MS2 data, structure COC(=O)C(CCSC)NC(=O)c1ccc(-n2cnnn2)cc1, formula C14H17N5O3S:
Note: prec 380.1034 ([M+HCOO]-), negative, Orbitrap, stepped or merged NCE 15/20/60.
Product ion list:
above 30% of base peak: 334.0980
5-30%: 274.0656; 226.0619; 198.0665; 142.0403; 117.0453; 116.0373; 46.9956
below 5%: 302.0718; 212.0456; 144.0321; 132.0322
